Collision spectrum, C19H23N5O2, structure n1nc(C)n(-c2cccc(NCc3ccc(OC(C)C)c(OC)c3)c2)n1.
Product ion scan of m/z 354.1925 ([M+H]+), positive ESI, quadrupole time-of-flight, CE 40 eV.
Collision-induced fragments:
94.042 5
107.061 3
122.037 13
131.061 2
132.068 7
133.071 4
137.060 100
148.087 16
160.088 15
Collision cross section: 186.8
